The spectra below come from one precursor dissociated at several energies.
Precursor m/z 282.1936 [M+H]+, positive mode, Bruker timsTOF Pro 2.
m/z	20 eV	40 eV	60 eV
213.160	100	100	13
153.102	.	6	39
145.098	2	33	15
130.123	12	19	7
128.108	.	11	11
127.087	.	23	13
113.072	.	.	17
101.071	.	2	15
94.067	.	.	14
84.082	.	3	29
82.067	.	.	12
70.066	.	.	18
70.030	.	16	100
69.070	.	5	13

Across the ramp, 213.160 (C11H21N2O2+) is the base peak at the low end and 70.030 (C3H4NO+) at the high end.
Fragment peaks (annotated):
213.160 C11H21N2O2+; 153.102 C8H13N2O+; 145.098 C6H13N2O2+; 130.123 C7H16NO+; 128.108 C7H14NO+; 127.087 C6H11N2O+; 113.072 C5H9N2O+; 101.071 C4H9N2O+
Which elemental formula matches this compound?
C13H23N5O2
Give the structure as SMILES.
CCC1(C)CN(C(=O)NC(C)Cn2cncn2)CCO1
Substance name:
2-ethyl-2-methyl-N-[1-(1H-1,2,4-triazol-1-yl)propan-2-yl]morpholine-4-carboxamide
